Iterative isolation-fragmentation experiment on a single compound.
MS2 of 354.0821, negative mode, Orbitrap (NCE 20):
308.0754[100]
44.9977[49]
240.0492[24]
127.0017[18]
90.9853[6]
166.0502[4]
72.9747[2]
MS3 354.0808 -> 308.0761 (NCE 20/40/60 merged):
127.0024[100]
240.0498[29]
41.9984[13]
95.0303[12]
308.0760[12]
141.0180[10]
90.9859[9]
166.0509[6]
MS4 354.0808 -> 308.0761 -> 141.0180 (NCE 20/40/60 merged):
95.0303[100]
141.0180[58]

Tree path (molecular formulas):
C16H17FNO5S- -(CH2O2)-> C15H15FNO3S- -(C8H9NO3)-> C7H6FS-
1. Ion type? [M+HCOO]-
2. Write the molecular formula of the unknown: C15H16FNO3S
3. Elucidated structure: S(CC(=O)NCC(C)(O)c1ccco1)c1ccc(F)cc1
